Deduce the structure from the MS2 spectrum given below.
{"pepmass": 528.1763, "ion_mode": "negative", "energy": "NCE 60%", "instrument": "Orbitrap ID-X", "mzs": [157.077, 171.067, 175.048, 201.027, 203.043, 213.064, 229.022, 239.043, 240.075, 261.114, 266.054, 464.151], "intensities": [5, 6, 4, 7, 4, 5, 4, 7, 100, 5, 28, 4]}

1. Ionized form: [M-H]-
2. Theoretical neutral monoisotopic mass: 529.1838
3. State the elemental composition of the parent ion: C28H21F3N7O-
4. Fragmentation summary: 261.114 C16H13N4-; 240.075 C11H9F3N3-; 213.064 C10H8F3N2-; 201.027 C11H3F2N2-; 171.067 C9H7N4-
5. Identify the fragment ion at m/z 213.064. C10H8F3N2-
6. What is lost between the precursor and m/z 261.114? C12H8F3N3O
7. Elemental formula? C28H22F3N7O
8. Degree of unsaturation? 20
9. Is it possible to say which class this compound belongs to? Anilides
10. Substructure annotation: amide; aniline nitrogen; benzene ring; pyridine; imidazole; pyrimidine; trifluoromethyl
11. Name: Nilotinib
12. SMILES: Cc1cn(-c2cc(NC(=O)c3ccc(C)c(Nc4nccc(-c5cccnc5)n4)c3)cc(C(F)(F)F)c2)cn1
